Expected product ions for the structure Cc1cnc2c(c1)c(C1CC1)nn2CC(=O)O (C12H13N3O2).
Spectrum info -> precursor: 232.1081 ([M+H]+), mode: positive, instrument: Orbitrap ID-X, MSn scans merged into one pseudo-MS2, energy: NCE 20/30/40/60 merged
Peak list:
large [30-100%]: m/z 119.060,146.071 [C8H8N3+],169.076 [C11H9N2+],186.102 [C11H12N3+]
medium [5-30%]: m/z 63.023,65.038,90.034,92.049,115.054,117.057,159.092,232.108 [C12H14N3O2+]
